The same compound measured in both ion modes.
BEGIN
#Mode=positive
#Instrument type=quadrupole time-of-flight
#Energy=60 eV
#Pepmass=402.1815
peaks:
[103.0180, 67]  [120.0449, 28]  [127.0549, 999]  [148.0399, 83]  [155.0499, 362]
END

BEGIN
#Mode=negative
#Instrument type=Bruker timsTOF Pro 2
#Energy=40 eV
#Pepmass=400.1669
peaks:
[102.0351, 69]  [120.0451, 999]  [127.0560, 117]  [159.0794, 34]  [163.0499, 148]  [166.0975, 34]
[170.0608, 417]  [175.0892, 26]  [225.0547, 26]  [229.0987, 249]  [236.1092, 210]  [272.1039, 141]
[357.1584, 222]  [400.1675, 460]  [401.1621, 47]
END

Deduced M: 401.1742 from 402.1815 as [M+H]+, 401.1742 from 400.1669 as [M-H]-.
- Which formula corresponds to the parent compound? C24H23N3O3
- For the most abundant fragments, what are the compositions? from the [M+H]+ precursor, 155.0499 C11H7O+; 148.0399 C8H6NO2+; 127.0549 C10H7+; 103.0180 C7H3O+
- What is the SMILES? c1cc(C(N)=O)ccc1C(=O)N1CCCC(NC(=O)c2ccc3ccccc3c2)C1
